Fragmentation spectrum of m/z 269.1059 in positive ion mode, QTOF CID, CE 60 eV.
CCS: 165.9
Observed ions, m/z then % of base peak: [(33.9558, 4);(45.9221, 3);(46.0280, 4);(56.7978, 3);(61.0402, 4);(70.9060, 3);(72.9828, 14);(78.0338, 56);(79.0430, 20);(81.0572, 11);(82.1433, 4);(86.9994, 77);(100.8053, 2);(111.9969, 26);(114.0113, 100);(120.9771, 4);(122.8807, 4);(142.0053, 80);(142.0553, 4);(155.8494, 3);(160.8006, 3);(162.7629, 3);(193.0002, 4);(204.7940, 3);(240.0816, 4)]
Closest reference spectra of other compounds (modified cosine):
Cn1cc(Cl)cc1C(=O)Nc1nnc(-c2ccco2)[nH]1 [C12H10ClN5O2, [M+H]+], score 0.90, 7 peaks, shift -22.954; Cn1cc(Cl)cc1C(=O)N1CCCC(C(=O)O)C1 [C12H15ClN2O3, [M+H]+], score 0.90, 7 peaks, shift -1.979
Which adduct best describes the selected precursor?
[M+H-H2O]+
Identify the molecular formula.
C13H19ClN2O3
Interpreted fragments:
142.0053 C6H5ClNO+; 114.0113 C5H5ClN+; 78.0338 C5H4N+
Structure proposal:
CCC(CC)(CNC(=O)c1cc(Cl)cn1C)C(=O)O
